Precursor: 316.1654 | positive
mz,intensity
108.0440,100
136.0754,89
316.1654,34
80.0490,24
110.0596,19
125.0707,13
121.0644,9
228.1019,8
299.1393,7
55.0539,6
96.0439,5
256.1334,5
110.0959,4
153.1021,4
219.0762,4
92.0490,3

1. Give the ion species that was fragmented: [M+H]+
2. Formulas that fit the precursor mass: C17H21N3O3 (-0.5 ppm), C13H25F3NO2P (+2.0 ppm), C11H22N7O2P (+2.7 ppm); 16 CHNOPSFCl formulas within 5 ppm
3. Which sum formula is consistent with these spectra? C17H21N3O3
4. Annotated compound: 3-[(2-ETHOXYPYRIDIN-3-YL)METHYL]-1-[(3-METHOXYPHENYL)METHYL]UREA
5. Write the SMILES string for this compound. CCOc1ncccc1CNC(=O)NCc1cccc(OC)c1
6. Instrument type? Orbitrap ID-X
7. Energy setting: NCE 20/30/45/60 merged
